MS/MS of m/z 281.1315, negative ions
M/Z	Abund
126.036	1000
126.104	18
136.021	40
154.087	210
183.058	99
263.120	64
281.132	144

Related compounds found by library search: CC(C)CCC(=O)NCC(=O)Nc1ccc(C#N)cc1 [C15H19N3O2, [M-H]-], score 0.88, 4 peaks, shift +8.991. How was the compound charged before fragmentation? [M-H]-. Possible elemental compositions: C16H23ClO2 (+0.4 ppm), C11H20F2N2O4 (-1.2 ppm), C14H19FN2O3 (+2.9 ppm), C12H19ClN6 (+9.9 ppm); 25 CHNOPSFCl formulas within 10 ppm. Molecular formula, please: C14H19FN2O3. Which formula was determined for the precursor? C14H18FN2O3-. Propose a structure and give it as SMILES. CC(C)CCC(=O)NCC(=O)Nc1cc(F)ccc1O. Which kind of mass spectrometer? Bruker timsTOF Pro 2. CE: 20 eV. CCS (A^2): 170.9.
